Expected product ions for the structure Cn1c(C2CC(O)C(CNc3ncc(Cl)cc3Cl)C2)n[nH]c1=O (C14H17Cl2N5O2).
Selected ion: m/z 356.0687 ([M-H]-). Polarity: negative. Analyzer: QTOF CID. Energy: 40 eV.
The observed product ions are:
strong (>30%): 160.9671
medium (5-30%): 124.9969 192.0196
CCS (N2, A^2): 195.1
